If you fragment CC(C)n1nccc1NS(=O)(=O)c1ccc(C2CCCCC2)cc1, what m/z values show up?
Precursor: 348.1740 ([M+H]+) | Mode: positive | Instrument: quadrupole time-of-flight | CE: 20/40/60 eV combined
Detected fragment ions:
strong (>30%): 158.0718 306.1279 [C15H20N3O2S+] 348.1748 [C18H26N3O2S+]
medium (5-30%): 83.0480 91.0545 [C7H7+] 131.0608 159.1172 [C12H15+] 240.1498
Collision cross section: 191.2
